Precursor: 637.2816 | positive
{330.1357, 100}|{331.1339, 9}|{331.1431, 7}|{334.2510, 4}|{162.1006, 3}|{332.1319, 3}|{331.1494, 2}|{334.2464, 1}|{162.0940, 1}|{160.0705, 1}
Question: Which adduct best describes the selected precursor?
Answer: [2M+Na]+
Question: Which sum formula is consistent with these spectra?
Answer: C14H21N5OS
Question: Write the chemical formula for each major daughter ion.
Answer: 330.1357 C14H21N5NaOS+, 162.1006 C7H13N3Na+
Question: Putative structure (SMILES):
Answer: CCC(NC(=O)NC(C)c1cn(C)nc1C)c1nccs1
Question: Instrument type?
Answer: Bruker timsTOF Pro 2
Question: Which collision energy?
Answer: stepped 20/40/60 eV
Question: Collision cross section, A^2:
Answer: 248.4
